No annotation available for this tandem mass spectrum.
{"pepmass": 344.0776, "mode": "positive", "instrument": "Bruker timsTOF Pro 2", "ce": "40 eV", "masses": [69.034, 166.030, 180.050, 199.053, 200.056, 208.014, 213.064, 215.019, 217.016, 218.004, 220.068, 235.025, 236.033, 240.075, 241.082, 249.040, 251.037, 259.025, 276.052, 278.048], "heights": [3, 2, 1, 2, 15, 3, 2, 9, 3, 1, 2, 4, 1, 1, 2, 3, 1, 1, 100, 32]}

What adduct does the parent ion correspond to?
[M+H]+
Ion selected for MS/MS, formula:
C15H14ClF3N3O+
Which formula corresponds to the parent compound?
C15H13ClF3N3O
What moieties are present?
amide, benzene ring, pyrazole, trifluoromethyl, aryl chloride
Proposed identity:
N-{1-[2-chloro-5-(trifluoromethyl)phenyl]-3-methyl-1H-pyrazol-5-yl}cyclopropanecarboxamide
Which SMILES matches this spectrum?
Cc1cc(NC(=O)C2CC2)n(-c2cc(C(F)(F)F)ccc2Cl)n1
